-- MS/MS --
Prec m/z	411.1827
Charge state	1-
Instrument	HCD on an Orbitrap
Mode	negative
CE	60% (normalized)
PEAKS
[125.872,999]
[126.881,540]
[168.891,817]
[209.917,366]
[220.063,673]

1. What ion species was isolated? [M-H]-
2. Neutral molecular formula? C25H24N4O2
